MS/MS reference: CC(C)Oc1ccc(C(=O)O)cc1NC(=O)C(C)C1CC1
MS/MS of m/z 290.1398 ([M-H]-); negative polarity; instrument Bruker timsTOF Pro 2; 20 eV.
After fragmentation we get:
HIGH (> 30 %):
203.095 / 246.151 / 290.140
MID (5–30 %):
248.094
LOW (≤ 5 %):
107.038 / 178.015 / 230.082 / 247.085
CCS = 176.8
